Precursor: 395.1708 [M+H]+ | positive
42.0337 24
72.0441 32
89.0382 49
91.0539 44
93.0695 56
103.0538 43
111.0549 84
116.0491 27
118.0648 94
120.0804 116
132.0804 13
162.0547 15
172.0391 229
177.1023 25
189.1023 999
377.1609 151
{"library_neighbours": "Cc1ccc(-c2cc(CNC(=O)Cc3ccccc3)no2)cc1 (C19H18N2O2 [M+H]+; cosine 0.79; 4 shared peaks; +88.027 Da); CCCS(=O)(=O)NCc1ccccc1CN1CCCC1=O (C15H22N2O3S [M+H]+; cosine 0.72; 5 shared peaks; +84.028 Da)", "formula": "C21H22N4O4", "fragments": "377.1609 C21H21N4O3+; 189.1023 C11H13N2O+; 172.0391 C10H6NO2+; 120.0804 C8H10N+; 118.0648 C8H8N+", "rdbe": "13", "smiles": "Cn1cc2c(n1)C(O)CC1(CCN(C(=O)c3ccc(-c4cnco4)cc3)CC1)O2", "instrument": "Orbitrap ID-X", "collision_energy": "merged NCE 15/20/60"}
